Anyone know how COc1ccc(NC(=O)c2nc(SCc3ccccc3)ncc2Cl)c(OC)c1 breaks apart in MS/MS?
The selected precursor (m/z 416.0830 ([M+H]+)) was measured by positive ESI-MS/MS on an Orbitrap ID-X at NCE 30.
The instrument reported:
dominant (> 30 %): m/z 79.021; 91.054 [C7H7+]; 398.072 [C20H17ClN3O2S+]
intermediate (5–30 %): m/z 105.069
minor (≤ 5 %): m/z 284.090; 306.008 [C13H9ClN3O2S+]
